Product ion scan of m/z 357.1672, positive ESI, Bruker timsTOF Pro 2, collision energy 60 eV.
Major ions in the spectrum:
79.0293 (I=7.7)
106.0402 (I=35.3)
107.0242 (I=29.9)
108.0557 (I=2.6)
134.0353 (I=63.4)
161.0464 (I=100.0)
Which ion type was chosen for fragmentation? [M+H]+. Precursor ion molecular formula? C17H21N6O3+. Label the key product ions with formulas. 161.0464 C7H5N4O+, 107.0242 C5H3N2O+, 79.0293 C4H3N2+. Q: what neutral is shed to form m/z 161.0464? C10H16N2O2. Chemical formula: C17H20N6O3. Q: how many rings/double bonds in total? 11. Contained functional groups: amide; methoxy; pyridine; pyrazole. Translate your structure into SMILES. COCCn1cc(C2OCCC2C(=O)Nc2ccc3nncn3c2)cn1.
